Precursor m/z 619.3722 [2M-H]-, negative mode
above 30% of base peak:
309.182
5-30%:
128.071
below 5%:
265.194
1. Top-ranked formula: C16H26N2O4
2. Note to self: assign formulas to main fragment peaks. 309.182 C16H25N2O4-; 128.071 C6H10NO2-
3. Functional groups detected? carboxylic acid, amide, piperidine
4. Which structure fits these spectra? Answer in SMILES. O=C(O)C1CCCN(C(=O)CCNC(=O)C2CCCCC2)C1
5. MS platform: Bruker timsTOF Pro 2
6. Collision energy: 40 eV
7. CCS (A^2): 249.1
